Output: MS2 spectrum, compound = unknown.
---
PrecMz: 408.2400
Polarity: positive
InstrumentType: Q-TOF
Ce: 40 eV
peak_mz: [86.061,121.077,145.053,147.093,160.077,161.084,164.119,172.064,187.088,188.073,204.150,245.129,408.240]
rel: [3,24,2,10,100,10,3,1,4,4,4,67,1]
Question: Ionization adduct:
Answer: [M+H]+
Question: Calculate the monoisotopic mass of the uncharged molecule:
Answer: 407.2321
Question: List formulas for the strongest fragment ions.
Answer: 245.129 C14H17N2O2+, 204.150 C12H18N3+, 188.073 C11H10NO2+, 187.088 C11H11N2O+, 160.077 C10H10NO+, 147.093 C9H11N2+, 121.077 C7H9N2+, 86.061 C4H8NO+
Question: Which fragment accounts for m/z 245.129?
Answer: C14H17N2O2+
Question: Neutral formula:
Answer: C23H29N5O2
Question: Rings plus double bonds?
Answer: 12
Question: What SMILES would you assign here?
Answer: COc1ccc2[nH]cc(CC(=O)NC(C)CN3CCN(c4ccccn4)CC3)c2c1
